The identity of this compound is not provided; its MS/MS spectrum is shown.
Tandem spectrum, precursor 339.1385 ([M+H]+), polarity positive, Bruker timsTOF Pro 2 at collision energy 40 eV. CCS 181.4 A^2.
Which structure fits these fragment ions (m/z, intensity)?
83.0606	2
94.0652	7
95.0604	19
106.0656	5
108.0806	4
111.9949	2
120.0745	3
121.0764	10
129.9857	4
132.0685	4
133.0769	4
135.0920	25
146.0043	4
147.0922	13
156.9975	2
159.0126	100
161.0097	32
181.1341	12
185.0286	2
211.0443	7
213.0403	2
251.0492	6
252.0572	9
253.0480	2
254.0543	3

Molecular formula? C16H20ClFN4O. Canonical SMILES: CCOCC1CN(c2ncc(Cl)cc2F)CC1c1cnn(C)c1. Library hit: 5-chloro-2-[(3S,4R)-3-(ethoxymethyl)-4-(1-methyl-1H-pyrazol-4-yl)pyrrolidin-1-yl]-3-fluoropyridine.
